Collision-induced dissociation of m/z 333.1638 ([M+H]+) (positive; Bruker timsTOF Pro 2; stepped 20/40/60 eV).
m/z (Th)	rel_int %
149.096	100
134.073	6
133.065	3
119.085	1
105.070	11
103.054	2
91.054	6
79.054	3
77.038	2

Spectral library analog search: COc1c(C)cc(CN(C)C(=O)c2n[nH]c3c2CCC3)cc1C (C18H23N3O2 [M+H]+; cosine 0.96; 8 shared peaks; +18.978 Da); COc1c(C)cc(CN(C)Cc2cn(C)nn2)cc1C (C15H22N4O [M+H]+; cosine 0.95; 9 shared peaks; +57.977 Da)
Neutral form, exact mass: 332.1558
Top-ranked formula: C18H24N2O2S
Fingerprint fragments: 91.054 = benzyl/tropylium; 77.038 = phenyl
Annotated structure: CCc1nc(CC(=O)N(C)Cc2cc(C)c(OC)c(C)c2)cs1
